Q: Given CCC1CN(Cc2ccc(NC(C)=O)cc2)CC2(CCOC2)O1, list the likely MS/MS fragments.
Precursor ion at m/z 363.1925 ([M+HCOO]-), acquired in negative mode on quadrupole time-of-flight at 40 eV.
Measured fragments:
less abundant [5-30%]: 146.0619 [C9H8NO-]
abundant [above 30% of base peak]: 147.0688 [C9H9NO-]; 317.1862 [C18H25N2O3-]
